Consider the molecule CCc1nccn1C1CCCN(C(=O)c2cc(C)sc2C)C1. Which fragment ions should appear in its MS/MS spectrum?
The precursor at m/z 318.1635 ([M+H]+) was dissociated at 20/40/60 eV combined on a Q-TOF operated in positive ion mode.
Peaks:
(139.0219 100) (C7H7OS+)
(318.1640 24) (C17H24N3OS+)
(222.0955 19) (C12H16NOS+)
(111.0266 12) (C6H7S+)
(141.0181 5)
(77.0387 4)
(67.0544 2) (C5H7+)
(78.0463 2)
